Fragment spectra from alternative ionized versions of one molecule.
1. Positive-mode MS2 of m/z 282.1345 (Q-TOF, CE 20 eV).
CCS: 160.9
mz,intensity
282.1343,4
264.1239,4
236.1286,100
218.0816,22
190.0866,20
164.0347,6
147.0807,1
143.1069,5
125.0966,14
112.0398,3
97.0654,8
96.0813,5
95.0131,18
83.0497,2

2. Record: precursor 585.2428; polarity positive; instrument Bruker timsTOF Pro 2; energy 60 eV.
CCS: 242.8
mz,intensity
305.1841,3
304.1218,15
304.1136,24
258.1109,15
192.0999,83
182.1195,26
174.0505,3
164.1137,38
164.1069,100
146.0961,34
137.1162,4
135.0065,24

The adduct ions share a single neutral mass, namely 281.1272 from 282.1345 as [M+H]+; 281.1268 from 585.2428 as [2M+Na]+.
1. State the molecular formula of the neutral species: C14H19NO5
2. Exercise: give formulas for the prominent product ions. from the [M+H]+ precursor, 236.1286 C13H18NO3+, 218.0816 C12H12NO3+, 190.0866 C11H12NO2+, 125.0966 C8H13O+, 95.0131 C5H3O2+
3. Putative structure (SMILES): CCOC1CC(NC(=O)c2ccco2)(C(=O)O)C1(C)C
4. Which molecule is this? 3-ethoxy-1-(furan-2-amido)-2,2-dimethylcyclobutane-1-carboxylic acid
